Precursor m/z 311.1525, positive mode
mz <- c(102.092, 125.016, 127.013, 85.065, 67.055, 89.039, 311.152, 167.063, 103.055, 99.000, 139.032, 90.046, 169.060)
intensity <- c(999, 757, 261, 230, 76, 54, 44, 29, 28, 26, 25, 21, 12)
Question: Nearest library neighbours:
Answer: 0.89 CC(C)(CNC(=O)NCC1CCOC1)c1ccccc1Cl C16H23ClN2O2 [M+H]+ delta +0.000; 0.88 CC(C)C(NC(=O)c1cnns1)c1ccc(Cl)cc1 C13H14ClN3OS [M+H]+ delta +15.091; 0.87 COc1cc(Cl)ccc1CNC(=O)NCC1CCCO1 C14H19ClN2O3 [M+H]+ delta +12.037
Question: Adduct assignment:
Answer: [M+H]+
Question: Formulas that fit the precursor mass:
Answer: C16H23ClN2O2 (+1.3 ppm), C15H28Cl2O2 (-4.6 ppm), C10H18N10S (+5.0 ppm), C22H18N2 (-5.7 ppm); 32 CHNOPSFCl formulas within 10 ppm
Question: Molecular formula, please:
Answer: C16H23ClN2O2
Question: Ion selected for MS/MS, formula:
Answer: C16H24ClN2O2+
Question: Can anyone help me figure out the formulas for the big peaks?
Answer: 125.016 C7H6Cl+; 102.092 C5H12NO+; 89.039 C7H5+; 85.065 C5H9O+; 67.055 C5H7+
Question: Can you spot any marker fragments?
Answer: 125.016 = chlorobenzyl
Question: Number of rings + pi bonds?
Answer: 6
Question: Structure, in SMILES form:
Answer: CC(C)C(NC(=O)NC1CCOCC1)c1ccccc1Cl
Question: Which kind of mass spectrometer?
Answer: Bruker timsTOF Pro 2
Question: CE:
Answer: stepped 20/40/60 eV
Question: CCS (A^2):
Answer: 169.5
